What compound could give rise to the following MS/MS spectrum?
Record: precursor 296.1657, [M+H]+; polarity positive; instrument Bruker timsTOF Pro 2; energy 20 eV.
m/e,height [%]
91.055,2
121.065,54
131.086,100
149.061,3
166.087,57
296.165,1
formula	C19H21NO2
smiles	CC(C(=O)NC1CCCc2ccccc21)c1cccc(O)c1
